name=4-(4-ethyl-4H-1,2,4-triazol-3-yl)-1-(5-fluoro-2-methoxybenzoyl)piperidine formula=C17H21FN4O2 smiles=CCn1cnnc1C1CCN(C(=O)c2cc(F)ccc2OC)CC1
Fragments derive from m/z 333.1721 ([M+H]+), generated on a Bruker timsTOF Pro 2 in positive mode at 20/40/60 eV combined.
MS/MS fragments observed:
m/z 95.030(15) C6H4F+; 97.045(4) C6H6F+; 110.017(14); 138.012(6); 153.035(100) C8H6FO2+; 179.130(2); 333.173(72) C17H22FN4O2+
CCS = 173.5
